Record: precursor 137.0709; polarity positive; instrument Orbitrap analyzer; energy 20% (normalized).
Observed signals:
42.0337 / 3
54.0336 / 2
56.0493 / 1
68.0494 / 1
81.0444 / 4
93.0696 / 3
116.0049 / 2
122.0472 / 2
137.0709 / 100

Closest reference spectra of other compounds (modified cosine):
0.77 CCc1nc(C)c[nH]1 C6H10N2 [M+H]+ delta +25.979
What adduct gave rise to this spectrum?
[M+H-H2O]+
So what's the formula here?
C7H10N2O2
Composition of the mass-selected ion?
C7H9N2O+
What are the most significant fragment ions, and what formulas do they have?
81.0444 C4H5N2+
Structural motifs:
carboxylic acid, pyrazole
Q: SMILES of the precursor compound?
CCc1cc(C(=O)O)nn1C
